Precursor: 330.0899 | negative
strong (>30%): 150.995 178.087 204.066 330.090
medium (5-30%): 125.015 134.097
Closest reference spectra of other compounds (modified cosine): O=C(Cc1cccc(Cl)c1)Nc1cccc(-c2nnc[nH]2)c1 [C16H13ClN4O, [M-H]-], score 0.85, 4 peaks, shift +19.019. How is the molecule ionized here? [M-H]-. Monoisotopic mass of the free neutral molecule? 331.0975. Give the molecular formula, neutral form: C18H18ClNO3. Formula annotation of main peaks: 204.066 C11H10NO3-; 178.087 C10H12NO2-; 150.995 C8H4ClO-. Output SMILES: CC(Cc1ccc(NC(=O)Cc2ccc(Cl)cc2)cc1)C(=O)O. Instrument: Bruker timsTOF Pro 2. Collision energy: 20/40/60 eV combined. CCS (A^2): 191.4.
